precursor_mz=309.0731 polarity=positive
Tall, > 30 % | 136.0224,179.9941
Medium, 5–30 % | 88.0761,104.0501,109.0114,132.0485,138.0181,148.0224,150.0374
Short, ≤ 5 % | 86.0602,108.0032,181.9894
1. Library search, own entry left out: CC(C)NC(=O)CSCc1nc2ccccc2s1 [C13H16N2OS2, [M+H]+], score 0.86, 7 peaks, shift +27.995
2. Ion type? [M+H]+
3. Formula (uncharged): C14H16N2O2S2
4. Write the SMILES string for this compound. O=C(CSCc1nc2ccccc2s1)N1CCOCC1
5. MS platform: Bruker timsTOF Pro 2
6. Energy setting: 60 eV
7. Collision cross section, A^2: 167.5
